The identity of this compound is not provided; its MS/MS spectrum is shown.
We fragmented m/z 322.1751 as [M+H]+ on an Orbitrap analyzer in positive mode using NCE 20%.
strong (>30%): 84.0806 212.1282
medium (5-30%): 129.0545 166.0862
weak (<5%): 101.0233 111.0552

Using [M+H]+, the arithmetic 322.1751 - 1.0073 gives 321.1678 Da for M.
12 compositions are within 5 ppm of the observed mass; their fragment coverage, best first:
C10H24N7O3P 0.0 ppm, 100%
C9H20FN9O3 +1.6 ppm, 100%
C16H23N3O4 -3.2 ppm, 100%
Candidate C16H23N3O4 preferred (-3.2 ppm, RDBE 7); candidates such as C10H24N7O3P achieve the same coverage only with more heteroatom kinds.
Key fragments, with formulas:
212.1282 C11H18NO3+, loss of C5H6N2O
166.0862 C9H12NO2+, loss of C7H12N2O2
129.0545 C6H9O3+, loss of C10H15N3O
111.0552 C5H7N2O+, loss of C11H17NO3
84.0806 C5H10N+, loss of C11H14N2O4; tetrahydropyridinium (piperidine type)
Compound: CCOC(=O)CCC(=O)N1CCCC(Oc2ccnc(C)n2)C1; Formula: C16H23N3O4
